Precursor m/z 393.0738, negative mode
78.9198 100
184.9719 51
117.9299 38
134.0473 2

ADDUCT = [M-H]-
NEUTRAL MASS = 394.0805
FORMULA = C17H20BrFN4O
FRAGMENTS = 184.9719 C6H6BrN2-, 78.9198 Br-
GROUPS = amide, tertiary amine, benzene ring, pyrazole, aryl fluoride, aryl bromide
SMILES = CN(C)C(CNC(=O)c1[nH]nc(C2CC2)c1Br)c1cccc(F)c1
INSTRUMENT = Bruker timsTOF Pro 2
COLLISION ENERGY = 40 eV
CCS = 190.9
